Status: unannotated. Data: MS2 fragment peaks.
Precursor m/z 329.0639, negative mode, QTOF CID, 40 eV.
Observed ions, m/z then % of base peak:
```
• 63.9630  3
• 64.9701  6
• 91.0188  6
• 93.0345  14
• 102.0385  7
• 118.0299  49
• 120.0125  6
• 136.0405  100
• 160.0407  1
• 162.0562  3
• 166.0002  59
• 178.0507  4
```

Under [M-H]-, neutral M equals 329.0639 + 1.0073 = 330.0712 Da.
A 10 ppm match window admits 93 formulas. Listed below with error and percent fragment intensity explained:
C11H12F2N6O2S +0.4 ppm, 100%
C13H18N2O4S2 +1.1 ppm, 100%
C12H16FN4O2PS -1.2 ppm, 100%
C8H13F3N6O3S -3.1 ppm, 100%
Candidate C13H18N2O4S2 preferred (+1.1 ppm, RDBE 6); candidates such as C11H12F2N6O2S achieve the same coverage only with more heteroatom kinds.
My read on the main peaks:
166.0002 C4H8NO2S2-, loss of C9H9NO2
136.0405 C7H6NO2-, loss of C6H11NO2S2
118.0299 C7H4NO-, loss of C6H13NO3S2
102.0385 C4H8NS-, loss of C9H9NO4S
93.0345 C6H5O-, loss of C7H12N2O3S2
91.0188 C6H3O-, loss of C7H14N2O3S2
64.9701 HO2S-, loss of C13H16N2O2S
For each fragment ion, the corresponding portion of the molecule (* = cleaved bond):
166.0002 *S(=O)(=O)N1CCSCC1
136.0405 *NC(=O)c1ccccc1O
118.0299 *NC(=O)c1ccccc1*
102.0385 *N1CCSCC1
The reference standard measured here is 2-hydroxy-N-[2-(thiomorpholine-4-sulfonyl)ethyl]benzamide, C13H18N2O4S2, O=C(NCCS(=O)(=O)N1CCSCC1)c1ccccc1O.
